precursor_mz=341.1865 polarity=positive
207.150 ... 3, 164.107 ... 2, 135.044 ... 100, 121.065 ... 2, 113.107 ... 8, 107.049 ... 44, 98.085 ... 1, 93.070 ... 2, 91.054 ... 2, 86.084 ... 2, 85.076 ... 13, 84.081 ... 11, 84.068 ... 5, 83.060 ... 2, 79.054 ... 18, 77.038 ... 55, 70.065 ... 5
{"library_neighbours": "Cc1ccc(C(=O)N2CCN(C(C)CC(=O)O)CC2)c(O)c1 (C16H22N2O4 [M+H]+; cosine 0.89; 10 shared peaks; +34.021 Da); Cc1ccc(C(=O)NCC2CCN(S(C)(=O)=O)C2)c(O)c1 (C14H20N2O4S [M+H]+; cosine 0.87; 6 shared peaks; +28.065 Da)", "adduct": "[M+H]+", "formula": "C20H24N2O3", "fragments": "135.044 C8H7O2+; 107.049 C7H7O+; 85.076 C4H9N2+; 79.054 C6H7+; 77.038 C6H5+", "diagnostic_ions": "77.038 = phenyl", "rdbe": "10", "smiles": "C(COc1ccccc1)N1CCN(C(=O)c2ccc(C)cc2O)CC1", "instrument": "Bruker timsTOF Pro 2", "collision_energy": "60 eV", "ccs": "189.4"}
